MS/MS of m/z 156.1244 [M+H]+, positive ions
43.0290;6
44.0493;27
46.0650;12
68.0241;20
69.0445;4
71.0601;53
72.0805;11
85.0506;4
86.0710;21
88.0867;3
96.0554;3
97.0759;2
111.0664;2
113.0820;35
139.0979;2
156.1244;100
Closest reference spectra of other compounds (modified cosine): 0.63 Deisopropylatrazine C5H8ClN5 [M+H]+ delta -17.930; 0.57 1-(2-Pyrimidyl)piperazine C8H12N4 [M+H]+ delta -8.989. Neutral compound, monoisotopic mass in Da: 155.1171. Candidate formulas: C6H13N5 (+0.2 ppm). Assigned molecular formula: C6H13N5. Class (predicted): Triazines / Aminotriazines. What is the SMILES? C1(N(C)C)=NC(C)N=C(N)N1. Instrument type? Orbitrap ID-X, MSn scans merged into one pseudo-MS2. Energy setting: merged NCE 20/30/40/45/60.
